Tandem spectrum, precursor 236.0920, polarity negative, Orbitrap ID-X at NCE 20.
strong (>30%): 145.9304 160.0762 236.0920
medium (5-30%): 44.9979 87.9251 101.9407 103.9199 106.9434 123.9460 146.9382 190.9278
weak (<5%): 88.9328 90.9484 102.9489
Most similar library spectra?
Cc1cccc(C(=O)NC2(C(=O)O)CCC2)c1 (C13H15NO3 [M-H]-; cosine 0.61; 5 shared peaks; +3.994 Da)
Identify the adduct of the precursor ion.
[M-H]-
exact_mass_neutral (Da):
237.1001
Candidate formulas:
C7H16ClN5O2 (+0.1 ppm), C10H17F2NOS (-2.6 ppm), C12H15NO4 (-3.5 ppm); 5 CHNOPSFCl formulas within 5 ppm
What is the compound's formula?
C12H15NO4
Key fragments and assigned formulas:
160.0762 C10H10NO-, 44.9979 CHO2-
Annotated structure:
C(=O)(O)c1ccc(C2(OC)CCOCC2)nc1
